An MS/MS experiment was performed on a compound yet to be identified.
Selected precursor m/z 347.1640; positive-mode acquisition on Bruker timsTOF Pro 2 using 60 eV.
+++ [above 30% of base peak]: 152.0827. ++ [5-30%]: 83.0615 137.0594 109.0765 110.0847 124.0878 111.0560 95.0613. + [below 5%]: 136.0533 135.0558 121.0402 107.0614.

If [M+H]+ is correct, the neutral compound is 347.1640 - 1.0073 = 346.1567 Da.
Even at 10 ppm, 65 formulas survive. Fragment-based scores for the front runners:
C13H20F2N6O3 +0.7 ppm, 100%
C15H26N2O5S +1.4 ppm, 100%
C18H23ClN4O +2.0 ppm, 100%
C16H22N6OS -2.5 ppm, 100%
Fragment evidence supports C18H23ClN4O and C13H20F2N6O3 equally; accepted formula C18H23ClN4O at +2.0 ppm with RDBE 9.
Diagnostic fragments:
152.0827 C7H10N3O+, loss of C11H14ClN
135.0558 C7H7N2O+, loss of C11H17ClN2
124.0878 C6H10N3+, loss of C12H14ClNO
121.0402 C6H5N2O+, loss of C12H19ClN2
111.0560 C5H7N2O+, loss of C13H17ClN2
110.0847 C6H10N2+, loss of C12H14ClN2O
109.0765 C6H9N2+, loss of C12H15ClN2O
95.0613 C5H7N2+, loss of C13H17ClN2O
83.0615 C4H7N2+, loss of C14H17ClN2O
Spectrum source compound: Cc1nn(C)c(C)c1NC(=O)N1CCC(c2cccc(Cl)c2)CC1, C18H23ClN4O.
